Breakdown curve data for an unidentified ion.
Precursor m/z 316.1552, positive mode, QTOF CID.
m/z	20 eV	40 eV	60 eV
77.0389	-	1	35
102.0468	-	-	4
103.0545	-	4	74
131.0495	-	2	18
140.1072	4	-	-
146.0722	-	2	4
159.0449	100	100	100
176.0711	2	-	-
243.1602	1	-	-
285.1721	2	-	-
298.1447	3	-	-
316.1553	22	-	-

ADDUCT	[M+H]+
FRAGMENTS	159.0449 C10H7O2+; 131.0495 C9H7O+; 103.0545 C8H7+; 77.0389 C6H5+
FORMULA	C18H21NO4
SMILES	Cc1oc2ccccc2c1C(=O)NC1CC(O)C12CCOCC2
NAME	N-[(1R,3R)-3-hydroxy-7-oxaspiro[3.5]nonan-1-yl]-2-methyl-1-benzofuran-3-carboxamide
